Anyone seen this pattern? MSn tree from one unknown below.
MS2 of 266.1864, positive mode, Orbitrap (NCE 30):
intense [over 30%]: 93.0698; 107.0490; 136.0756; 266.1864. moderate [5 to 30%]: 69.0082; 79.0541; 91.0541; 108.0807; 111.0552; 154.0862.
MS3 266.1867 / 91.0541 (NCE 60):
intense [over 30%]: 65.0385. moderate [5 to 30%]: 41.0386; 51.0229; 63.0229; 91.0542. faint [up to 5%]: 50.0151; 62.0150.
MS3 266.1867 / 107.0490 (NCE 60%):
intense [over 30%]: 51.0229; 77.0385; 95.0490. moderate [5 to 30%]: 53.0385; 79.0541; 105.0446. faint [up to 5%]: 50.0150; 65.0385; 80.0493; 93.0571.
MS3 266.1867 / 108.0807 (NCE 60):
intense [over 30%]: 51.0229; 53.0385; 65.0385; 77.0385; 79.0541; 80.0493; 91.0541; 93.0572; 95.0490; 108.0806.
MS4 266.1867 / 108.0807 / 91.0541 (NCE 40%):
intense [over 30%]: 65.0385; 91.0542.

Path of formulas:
C14H24N3O2+, minus C7H17N3O2 gives C7H7+
C14H24N3O2+, minus C7H17N3O gives C7H7O+
C14H24N3O2+, minus C7H14N2O2 gives C7H10N+, minus H3N gives C7H7+
{"adduct": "[M+H]+", "formula": "C14H23N3O2", "smiles": "CC(C)c1noc(N2CCC3(CC(OCC)C3)C2)n1"}
